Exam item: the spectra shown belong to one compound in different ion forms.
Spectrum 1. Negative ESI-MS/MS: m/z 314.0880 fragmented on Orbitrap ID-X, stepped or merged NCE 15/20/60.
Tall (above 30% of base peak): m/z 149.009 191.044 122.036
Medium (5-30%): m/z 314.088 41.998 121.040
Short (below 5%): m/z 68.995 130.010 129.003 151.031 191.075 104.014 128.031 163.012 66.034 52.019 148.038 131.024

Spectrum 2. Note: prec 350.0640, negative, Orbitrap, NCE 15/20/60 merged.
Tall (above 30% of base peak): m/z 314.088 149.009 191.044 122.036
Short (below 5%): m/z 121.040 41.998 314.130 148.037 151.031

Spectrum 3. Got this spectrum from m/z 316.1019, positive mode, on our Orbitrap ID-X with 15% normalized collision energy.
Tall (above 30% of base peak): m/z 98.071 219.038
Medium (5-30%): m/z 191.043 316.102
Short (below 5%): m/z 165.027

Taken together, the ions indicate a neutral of 315.0953 from 314.0880 as [M-H]-; 315.0946 from 350.0640 as [M+Cl]-; 315.0946 from 316.1019 as [M+H]+.
1. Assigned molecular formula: C12H12F3N5O2
2. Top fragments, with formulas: from the [M+Cl]- precursor, 314.088 C12H11F3N5O2-, 191.044 C7H6F3N2O-, 122.036 C5H4N3O-, 121.040 C6H5N2O-, 41.998 CNO-
3. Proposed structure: Cc1cc(NC(=O)C(C)n2nc(C(F)(F)F)ccc2=O)n[nH]1
